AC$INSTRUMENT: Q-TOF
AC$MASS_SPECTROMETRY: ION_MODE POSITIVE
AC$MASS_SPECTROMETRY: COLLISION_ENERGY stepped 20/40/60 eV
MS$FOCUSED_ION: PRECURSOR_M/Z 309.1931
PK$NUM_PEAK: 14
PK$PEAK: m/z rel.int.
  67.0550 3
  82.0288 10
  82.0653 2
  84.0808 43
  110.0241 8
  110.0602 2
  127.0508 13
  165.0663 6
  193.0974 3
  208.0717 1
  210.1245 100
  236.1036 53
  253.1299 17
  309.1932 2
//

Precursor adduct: [M+H]+. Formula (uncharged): C15H24N4O3. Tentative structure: Cc1cc(C(=O)NC2CCN(C(=O)NC(C)(C)C)CC2)on1.
